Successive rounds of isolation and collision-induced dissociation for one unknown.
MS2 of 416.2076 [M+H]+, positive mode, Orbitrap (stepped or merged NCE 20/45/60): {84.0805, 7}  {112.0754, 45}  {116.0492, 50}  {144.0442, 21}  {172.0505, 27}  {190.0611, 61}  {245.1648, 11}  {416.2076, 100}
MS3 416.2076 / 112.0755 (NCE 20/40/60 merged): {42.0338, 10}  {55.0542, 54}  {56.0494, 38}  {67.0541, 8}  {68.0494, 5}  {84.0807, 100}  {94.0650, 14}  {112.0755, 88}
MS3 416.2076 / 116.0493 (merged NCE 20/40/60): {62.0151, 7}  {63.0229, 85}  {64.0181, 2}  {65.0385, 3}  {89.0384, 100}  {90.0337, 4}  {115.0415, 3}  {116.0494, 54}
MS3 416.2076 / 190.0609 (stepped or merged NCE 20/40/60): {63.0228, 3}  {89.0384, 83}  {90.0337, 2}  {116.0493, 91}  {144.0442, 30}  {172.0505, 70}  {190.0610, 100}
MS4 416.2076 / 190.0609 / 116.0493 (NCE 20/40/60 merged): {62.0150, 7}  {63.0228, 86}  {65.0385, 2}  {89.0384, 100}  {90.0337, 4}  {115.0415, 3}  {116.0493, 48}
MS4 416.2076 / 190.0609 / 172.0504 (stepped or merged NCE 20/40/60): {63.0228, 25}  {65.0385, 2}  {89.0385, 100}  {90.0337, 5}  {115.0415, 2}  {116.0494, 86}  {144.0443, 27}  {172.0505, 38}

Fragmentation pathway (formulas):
C24H26N5O2+, minus C18H16N4O gives C6H10NO+
C24H26N5O2+, minus C16H20N4O2 gives C8H6N+
{"formula": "C24H25N5O2", "name": "2-METHYL-1-{1-[5-(PYRIDIN-4-YL)-1H-PYRAZOLE-3-CARBONYL]PIPERIDINE-4-CARBONYL}-2,3-DIHYDRO-1H-INDOLE", "smiles": "CC1Cc2ccccc2N1C(=O)C1CCN(C(=O)c2cc(-c3ccncc3)n[nH]2)CC1"}
